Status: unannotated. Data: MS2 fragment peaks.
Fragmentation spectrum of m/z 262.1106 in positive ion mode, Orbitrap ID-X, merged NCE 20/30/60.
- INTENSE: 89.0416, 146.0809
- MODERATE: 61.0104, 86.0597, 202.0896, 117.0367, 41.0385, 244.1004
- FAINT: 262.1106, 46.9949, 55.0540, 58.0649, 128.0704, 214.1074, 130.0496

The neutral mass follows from [M+H]+ as 262.1106 - 1.0073 = 261.1033 Da.
Formula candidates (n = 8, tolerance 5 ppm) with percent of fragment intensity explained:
C11H19NO4S -0.6 ppm, 100%
C9H13F2N5O2 -1.6 ppm, 23%
C12H12FN5O +2.8 ppm, 23%
C10H17FN3O2P -3.5 ppm, 23%
C12H20FNS2 +4.6 ppm, 62%
Peak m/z 146.0809 is consistent with C6H12NO3+, a subformula of C11H19NO4S but not of C12H20FNS2.
Note: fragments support C11H19NO4S best. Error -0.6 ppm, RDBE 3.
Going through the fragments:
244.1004 C11H18NO3S+, loss of water (H2O)
202.0896 C9H16NO2S+, loss of acetic acid (C2H4O2)
146.0809 C6H12NO3+, loss of C5H8OS
117.0367 C5H9OS+, loss of C6H11NO3
89.0416 C4H9S+, loss of C7H11NO4
86.0597 C4H8NO+, loss of C7H12O3S
61.0104 C2H5S+, loss of C9H15NO4
41.0385 C3H5+, loss of C8H15NO4S
Substructure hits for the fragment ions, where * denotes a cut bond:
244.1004 *C(=O)CC1COCCN1C(=O)C(C)CSC
202.0896 *C1COCCN1C(=O)C(C)CSC
146.0809 *N1CCOCC1CC(=O)O
117.0367 *C(=O)C(C)CSC
The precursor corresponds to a C11H19NO4S species with structure CSCC(C)C(=O)N1CCOCC1CC(=O)O.
